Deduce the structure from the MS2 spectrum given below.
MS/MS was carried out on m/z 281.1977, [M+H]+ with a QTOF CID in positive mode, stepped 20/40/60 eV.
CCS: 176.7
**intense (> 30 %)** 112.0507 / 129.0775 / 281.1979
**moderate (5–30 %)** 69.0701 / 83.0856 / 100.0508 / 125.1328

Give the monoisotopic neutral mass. 280.1899
Elemental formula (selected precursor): C14H25N4O2+
Write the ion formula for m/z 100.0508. C3H6N3O+
Loss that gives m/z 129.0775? C10H16O
What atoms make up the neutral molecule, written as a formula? C14H24N4O2
What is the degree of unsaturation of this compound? 5
Annotated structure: CC1CC(C(=O)NCc2n[nH]c(=O)n2C)CC(C)(C)C1
